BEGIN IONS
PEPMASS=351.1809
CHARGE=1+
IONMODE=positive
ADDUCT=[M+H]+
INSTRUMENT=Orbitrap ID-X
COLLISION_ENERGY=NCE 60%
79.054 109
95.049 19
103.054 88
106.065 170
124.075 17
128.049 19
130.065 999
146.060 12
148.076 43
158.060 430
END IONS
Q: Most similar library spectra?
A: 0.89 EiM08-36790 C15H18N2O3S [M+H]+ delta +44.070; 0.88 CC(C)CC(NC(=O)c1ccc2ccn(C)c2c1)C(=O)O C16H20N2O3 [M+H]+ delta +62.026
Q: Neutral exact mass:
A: 350.1743
Q: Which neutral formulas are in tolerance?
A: C12H26N6O4S (0.0 ppm), C16H27FO7 (-1.3 ppm), C20H22N4O2 (-1.9 ppm), C13H27FN6S2 (+3.9 ppm); 24 CHNOPSFCl formulas within 5 ppm
Q: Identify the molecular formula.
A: C20H22N4O2
Q: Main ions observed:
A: 158.060 C10H8NO+, 148.076 C9H10NO+, 130.065 C9H8N+
Q: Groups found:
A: amide, pyridine, morpholine
Q: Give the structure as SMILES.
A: Cc1cc2ccc(C(=O)NCc3cccc(N4CCOCC4)n3)cn2c1
